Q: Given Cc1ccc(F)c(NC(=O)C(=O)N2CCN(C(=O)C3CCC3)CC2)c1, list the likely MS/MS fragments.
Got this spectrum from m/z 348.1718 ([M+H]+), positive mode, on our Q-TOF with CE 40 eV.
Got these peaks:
<peaks>
(70.067 20) "C4H8N+"
(71.062 33) "C3H7N2+"
(83.051 58)
(85.078 74) "C4H9N2+"
(87.093 26) "C4H11N2+"
(113.071 999) "C5H9N2O+"
(124.057 63) "C7H7FN+"
(223.089 46) "C11H12FN2O2+"
(266.131 45) "C13H17FN3O2+"
</peaks>
CCS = 189.3
